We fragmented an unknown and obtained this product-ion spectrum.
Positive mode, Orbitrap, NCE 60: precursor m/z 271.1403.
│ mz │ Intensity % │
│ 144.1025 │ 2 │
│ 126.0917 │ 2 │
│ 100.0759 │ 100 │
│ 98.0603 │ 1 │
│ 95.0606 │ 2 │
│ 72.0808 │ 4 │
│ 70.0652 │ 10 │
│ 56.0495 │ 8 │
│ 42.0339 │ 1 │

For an [M+H]+ ion, the uncharged species has mass 271.1403 - 1.0073 = 270.1330 Da.
6 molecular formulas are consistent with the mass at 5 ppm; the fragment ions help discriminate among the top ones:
C11H18N4O4 +0.8 ppm, 100%
C11H24ClFN2S -0.9 ppm, 18%
C9H20F2N4OS +1.6 ppm, 97%
C8H19FN4O5 -3.4 ppm, 96%
C12H14N8 -4.1 ppm, 20%
Peak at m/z 144.1025: consistent with C7H14NO2+ from C11H18N4O4, impossible for C9H20F2N4OS.
Record: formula C11H18N4O4; mass accuracy +0.8 ppm; RDBE 5; chosen by fragment support.
So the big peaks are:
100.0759 C5H10NO+, loss of C6H9N3O3; methylene-morpholinium
72.0808 C4H10N+, loss of C7H9N3O4
70.0652 C4H8N+, loss of C7H11N3O4
56.0495 C3H6N+, loss of C8H13N3O4
Structural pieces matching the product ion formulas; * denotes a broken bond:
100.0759 *CN1CCOCC1
Which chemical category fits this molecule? Imidazoles
Identification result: Morinidazole (R enantiomer) (C11H18N4O4) with SMILES Cc1ncc([N+](=O)[O-])n1CC(O)CN1CCOCC1.
